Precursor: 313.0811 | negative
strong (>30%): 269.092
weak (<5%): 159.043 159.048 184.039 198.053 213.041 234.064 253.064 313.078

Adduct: [M-H]-
Formula: C14H13F3N2O3
Smiles: CN(Cc1cccc(C(F)(F)F)c1)Cc1nc(C(=O)O)co1
Instrument: Bruker timsTOF Pro 2
Collision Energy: 20/40/60 eV combined
Ccs: 177.5
